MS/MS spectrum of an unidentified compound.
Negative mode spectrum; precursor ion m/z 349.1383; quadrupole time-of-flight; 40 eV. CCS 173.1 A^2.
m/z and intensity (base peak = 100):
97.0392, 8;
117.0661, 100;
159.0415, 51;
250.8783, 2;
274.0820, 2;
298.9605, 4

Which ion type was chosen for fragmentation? [M+HCOO]-. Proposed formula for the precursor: C15H20F3N2O4-. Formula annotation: C14H19F3N2O2. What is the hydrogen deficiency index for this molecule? 5. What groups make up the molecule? alcohol, urea, benzene ring, trifluoromethyl. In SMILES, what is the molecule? CC(CO)NC(=O)NC(C)Cc1ccccc1C(F)(F)F.
